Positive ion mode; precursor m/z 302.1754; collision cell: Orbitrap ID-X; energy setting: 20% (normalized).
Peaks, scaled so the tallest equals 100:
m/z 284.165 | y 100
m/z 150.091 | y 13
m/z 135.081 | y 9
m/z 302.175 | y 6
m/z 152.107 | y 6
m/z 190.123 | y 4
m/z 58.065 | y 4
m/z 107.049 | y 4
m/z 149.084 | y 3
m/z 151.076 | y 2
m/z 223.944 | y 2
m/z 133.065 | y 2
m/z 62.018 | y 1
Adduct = [M+H]+
Formula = C18H23NO3
Smiles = CC(COc1ccccc1)NC(C)C(O)c1ccc(O)cc1
Name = isoxsuprine
